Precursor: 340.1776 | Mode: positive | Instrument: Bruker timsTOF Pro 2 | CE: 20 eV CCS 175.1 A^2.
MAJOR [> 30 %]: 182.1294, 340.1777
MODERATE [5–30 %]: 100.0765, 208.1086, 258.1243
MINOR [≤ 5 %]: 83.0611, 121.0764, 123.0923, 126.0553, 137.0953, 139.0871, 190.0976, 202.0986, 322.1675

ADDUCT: [M+H]+
CANDIDATE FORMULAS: C15H30FNO2S2 (+0.4 ppm), C18H21N5O2 (+2.4 ppm), C13H22ClN9 (+4.9 ppm), C23H21N3 (-9.5 ppm); 33 CHNOPSFCl formulas within 10 ppm
FORMULA: C18H21N5O2
FRAGMENTS: 258.1243 C14H16N3O2+; 208.1086 C10H14N3O2+; 182.1294 C9H16N3O+
DIAGNOSTIC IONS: 100.0765 = methylene-morpholinium
RDBE: 11
SMILES: Cn1cc(C2(C)CN(C(=O)NCc3cccc(C#N)c3)CCO2)cn1
